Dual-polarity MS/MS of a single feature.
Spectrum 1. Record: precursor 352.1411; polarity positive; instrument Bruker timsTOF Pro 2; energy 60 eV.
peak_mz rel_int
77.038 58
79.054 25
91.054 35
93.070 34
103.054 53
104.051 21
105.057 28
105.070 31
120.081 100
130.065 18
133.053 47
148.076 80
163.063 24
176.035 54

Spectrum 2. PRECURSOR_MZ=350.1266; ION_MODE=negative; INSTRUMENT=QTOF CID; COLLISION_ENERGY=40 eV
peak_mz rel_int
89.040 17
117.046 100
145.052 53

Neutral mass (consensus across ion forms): 351.1338 from 352.1411 as [M+H]+, 351.1339 from 350.1266 as [M-H]-
Give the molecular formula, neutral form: C18H17N5O3. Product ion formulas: from the [M-H]- precursor, 145.052 C7H5N4-, 89.040 C7H5-. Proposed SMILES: Cc1cc2c(cc1NC(=O)C(C)n1nnc(-c3ccccc3)n1)OCO2.
